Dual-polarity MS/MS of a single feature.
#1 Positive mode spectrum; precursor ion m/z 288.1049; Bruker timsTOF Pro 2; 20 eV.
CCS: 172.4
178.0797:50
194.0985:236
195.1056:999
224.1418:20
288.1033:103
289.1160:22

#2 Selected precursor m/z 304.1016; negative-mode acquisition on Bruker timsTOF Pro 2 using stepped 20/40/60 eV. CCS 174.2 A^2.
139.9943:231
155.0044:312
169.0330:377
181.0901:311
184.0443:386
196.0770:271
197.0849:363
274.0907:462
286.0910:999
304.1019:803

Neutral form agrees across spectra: 305.1082 from 288.1049 as [M+H-H2O]+, 305.1089 from 304.1016 as [M-H]-.
{"formula": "C16H19NO3S", "fragments": "from the [M-H]- precursor, 286.0910 C16H16NO2S-, 274.0907 C15H16NO2S-, 184.0443 C8H10NO2S-, 169.0330 C8H9O2S-, 155.0044 C6H5NO2S-", "smiles": "CCS(=O)(=O)c1ccc(NCc2ccccc2CO)cc1"}
